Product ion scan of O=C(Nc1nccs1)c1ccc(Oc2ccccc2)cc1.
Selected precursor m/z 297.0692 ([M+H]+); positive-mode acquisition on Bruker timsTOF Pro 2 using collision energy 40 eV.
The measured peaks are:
strong | 197.061 [C13H9O2+]; 141.071 [C11H9+]
medium | 169.065 [C12H9O+]; 115.055
